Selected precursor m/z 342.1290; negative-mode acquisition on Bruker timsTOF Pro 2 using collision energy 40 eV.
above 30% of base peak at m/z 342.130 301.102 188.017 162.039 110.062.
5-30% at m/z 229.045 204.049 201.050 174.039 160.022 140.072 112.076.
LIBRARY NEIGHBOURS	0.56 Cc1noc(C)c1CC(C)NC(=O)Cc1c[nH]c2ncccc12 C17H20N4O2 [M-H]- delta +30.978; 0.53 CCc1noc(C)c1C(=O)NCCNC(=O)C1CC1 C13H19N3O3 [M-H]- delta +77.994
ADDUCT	[M-H]-
FORMULA	C18H21N3O2S
PRECURSOR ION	C18H20N3O2S-
SMILES	Cc1nc(-c2cccc(CNC(=O)C3CC(C)CC(=O)N3)c2)cs1
